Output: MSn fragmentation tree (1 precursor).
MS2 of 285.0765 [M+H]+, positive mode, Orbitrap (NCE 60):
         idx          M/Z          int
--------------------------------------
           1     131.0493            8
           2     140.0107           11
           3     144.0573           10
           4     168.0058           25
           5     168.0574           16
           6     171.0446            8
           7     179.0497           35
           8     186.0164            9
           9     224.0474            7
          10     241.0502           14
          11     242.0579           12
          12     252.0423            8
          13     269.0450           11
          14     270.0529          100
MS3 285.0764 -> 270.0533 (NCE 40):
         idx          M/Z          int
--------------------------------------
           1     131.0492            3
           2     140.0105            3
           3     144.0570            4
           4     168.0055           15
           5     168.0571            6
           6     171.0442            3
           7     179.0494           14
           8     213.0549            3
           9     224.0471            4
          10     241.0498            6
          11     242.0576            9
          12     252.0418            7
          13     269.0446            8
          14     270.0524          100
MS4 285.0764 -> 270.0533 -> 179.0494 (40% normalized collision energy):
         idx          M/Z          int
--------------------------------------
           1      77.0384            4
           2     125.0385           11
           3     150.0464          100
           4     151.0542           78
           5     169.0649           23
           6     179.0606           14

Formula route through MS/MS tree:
C16H13O5+ -(CH3)-> C15H10O5+
Elemental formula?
C16H12O5
Biosynthetic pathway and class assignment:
Shikimates and Phenylpropanoids > Flavonoids
Structure, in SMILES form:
COc1c(O)cc(O)c2c(=O)cc(-c3ccccc3)oc12
Which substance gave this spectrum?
Wogonin
Best-known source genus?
Scutellaria
